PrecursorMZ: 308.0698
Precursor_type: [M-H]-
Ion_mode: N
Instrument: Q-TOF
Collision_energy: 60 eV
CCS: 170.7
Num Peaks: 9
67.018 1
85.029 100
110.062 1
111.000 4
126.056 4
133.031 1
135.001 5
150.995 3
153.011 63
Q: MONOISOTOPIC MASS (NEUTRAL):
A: 309.0768
Q: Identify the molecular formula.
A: C15H16ClNO4
Q: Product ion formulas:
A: 153.011 C8H6ClO-; 135.001 C8H4Cl-; 126.056 C6H8NO2-; 111.000 C6H4Cl-; 85.029 C4H5O2-
Q: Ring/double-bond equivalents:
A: 8
Q: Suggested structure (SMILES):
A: O=C(O)C1(C(=O)N2CCOC(c3ccc(Cl)cc3)C2)CC1
